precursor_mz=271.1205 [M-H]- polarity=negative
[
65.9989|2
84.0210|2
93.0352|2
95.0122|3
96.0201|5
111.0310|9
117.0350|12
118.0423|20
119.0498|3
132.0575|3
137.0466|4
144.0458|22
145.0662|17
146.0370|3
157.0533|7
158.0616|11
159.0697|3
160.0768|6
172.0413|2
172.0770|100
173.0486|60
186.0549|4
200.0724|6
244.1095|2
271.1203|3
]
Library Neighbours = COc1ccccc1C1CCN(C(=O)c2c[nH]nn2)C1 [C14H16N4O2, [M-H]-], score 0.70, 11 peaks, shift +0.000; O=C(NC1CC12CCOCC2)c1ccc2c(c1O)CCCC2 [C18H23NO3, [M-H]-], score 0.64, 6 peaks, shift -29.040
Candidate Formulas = C14H16N4O2 (+1.7 ppm), C11H17FN4O3 (-2.5 ppm), C11H20ClF3N2 (+3.9 ppm), C6H21ClN8S (-7.6 ppm); 20 CHNOPSFCl formulas within 10 ppm
Formula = C14H16N4O2
Precursor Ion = C14H15N4O2-
Fragments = 186.0549 C11H8NO2-; 172.0770 C11H10NO-; 160.0768 C10H10NO-; 158.0616 C10H8NO-; 145.0662 C10H9O-; 117.0350 C8H5O-; 111.0310 C3H3N4O-; 96.0201 C3H2N3O-
Smiles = COc1ccc(C2CCN(C(=O)c3cn[nH]n3)C2)cc1
Instrument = Bruker timsTOF Pro 2
Collision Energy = 40 eV
Ccs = 173.5
